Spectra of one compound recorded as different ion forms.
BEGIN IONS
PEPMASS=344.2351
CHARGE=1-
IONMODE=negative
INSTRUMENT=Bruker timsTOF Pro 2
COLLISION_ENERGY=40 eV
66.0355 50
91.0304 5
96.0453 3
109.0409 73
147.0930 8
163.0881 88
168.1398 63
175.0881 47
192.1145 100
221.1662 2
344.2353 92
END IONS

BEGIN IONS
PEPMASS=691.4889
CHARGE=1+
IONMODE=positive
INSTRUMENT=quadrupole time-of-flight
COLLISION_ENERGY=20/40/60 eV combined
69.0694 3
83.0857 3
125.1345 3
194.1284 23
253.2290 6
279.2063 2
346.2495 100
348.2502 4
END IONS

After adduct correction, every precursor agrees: 345.2424 from 344.2351 as [M-H]-, 345.2408 from 691.4889 as [2M+H]+.
{"formula": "C20H31N3O2", "fragments": "from the [M-H]- precursor, 192.1145 C10H14N3O-, 168.1398 C10H18NO-, 163.0881 C9H11N2O-, 109.0409 C5H5N2O-, 66.0355 C4H4N-", "smiles": "CC(C)C1CCC(C(=O)N2CCC(NC(=O)c3ccc[nH]3)CC2)CC1"}
